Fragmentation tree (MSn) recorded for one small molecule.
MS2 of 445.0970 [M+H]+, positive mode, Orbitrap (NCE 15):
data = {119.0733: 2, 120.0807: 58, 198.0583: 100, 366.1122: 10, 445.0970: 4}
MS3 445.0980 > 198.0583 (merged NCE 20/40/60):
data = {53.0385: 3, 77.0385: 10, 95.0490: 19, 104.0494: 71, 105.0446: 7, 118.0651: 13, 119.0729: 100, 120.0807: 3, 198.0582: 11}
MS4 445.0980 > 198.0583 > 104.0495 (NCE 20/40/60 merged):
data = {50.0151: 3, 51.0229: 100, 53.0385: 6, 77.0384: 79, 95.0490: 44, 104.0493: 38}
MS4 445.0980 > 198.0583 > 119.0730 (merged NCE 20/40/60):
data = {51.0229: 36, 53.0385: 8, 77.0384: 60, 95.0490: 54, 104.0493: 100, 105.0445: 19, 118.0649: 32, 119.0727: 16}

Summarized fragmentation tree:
C22H22ClN2O4S+ -(C13H10ClNO2)-> C9H12NO2S+ -(CH3O2S)-> C8H9N+
Question: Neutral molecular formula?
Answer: C22H21ClN2O4S
Question: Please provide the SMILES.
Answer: CC(C(=O)Nc1cc(Cl)ccc1Oc1ccccc1)N(c1ccccc1)S(C)(=O)=O
